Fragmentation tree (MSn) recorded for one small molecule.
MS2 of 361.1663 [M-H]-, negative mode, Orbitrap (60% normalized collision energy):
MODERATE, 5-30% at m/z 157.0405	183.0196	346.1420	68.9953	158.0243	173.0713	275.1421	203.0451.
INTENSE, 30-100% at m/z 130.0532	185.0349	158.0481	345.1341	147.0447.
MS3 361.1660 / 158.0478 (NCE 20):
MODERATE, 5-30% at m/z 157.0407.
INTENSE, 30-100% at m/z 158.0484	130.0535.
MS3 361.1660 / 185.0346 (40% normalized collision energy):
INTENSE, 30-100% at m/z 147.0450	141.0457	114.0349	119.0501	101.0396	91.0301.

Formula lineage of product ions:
C21H21N4O2-, minus C12H15N2O gives C9H6N2O-
C21H21N4O2-, minus C11H16N2 gives C10H5N2O2-
{"formula": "C21H22N4O2", "smiles": "COc1cc(-c2cn[nH]c2)ccc1C(=O)Nc1ccc2c(c1)CCNCC2", "name": "Melk-ti"}
